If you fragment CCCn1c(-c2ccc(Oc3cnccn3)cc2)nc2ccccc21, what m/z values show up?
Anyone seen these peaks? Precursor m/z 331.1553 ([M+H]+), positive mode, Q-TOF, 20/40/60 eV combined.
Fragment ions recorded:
92.0497:11 193.0767:7 194.0844:9 206.0849:4 207.0920:4 220.0878:7 233.0951:3 234.1030:12 261.1143:72 289.1090:16 303.1609:4 331.1564:100
